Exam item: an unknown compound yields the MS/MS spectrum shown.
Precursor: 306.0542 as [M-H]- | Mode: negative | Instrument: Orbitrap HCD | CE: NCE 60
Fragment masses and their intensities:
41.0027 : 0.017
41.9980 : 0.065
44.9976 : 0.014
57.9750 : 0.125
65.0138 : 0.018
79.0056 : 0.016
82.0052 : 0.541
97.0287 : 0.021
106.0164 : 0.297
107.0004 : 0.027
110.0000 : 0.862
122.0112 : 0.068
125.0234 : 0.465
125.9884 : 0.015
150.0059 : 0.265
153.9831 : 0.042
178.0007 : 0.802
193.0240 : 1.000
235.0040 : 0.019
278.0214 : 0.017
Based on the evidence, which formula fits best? C13H13N3O4S. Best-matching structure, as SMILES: COc1coc(C(=O)Nc2nnc(C3CCC3)s2)cc1=O.
